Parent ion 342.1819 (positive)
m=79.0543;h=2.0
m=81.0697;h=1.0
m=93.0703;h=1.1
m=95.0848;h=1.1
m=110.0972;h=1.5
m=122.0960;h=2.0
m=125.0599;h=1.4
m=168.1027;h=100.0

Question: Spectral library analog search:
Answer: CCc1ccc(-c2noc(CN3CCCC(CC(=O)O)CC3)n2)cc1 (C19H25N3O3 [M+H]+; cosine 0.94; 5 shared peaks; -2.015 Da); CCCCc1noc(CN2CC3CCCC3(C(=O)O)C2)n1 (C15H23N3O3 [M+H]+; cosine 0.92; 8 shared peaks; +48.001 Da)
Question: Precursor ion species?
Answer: [M+H]+
Question: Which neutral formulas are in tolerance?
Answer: C19H23N3O3 (+2.0 ppm), C16H30ClF2NS (-2.7 ppm), C15H27F3NO2P (+4.3 ppm), C13H24N7O2P (+5.0 ppm), C9H27N9OS2 (-9.9 ppm); 42 CHNOPSFCl formulas within 10 ppm
Question: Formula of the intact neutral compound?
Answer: C19H23N3O3
Question: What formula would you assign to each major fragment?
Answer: 168.1027 C9H14NO2+
Question: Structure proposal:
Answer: O=C(O)C12CCCC1CN(Cc1nc(CCc3ccccc3)no1)C2
Question: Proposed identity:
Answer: (3aS,6aR)-2-{[3-(2-phenylethyl)-1,2,4-oxadiazol-5-yl]methyl}-octahydrocyclopenta[c]pyrrole-3a-carboxylic acid
Question: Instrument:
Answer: Bruker timsTOF Pro 2
Question: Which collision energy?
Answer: 40 eV
Question: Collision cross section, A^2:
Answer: 176.0
